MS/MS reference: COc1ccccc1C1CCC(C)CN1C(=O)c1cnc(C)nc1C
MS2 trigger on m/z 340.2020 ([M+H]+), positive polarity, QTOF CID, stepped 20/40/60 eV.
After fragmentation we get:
big peaks:
340.2027	204.1390	135.0559
mid-size peaks:
137.0715	174.0923	91.0547	206.1546	121.0653	147.0812	94.0292	107.0609	96.0449	80.0503
small peaks:
202.0870	160.0781
Collision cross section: 179.3
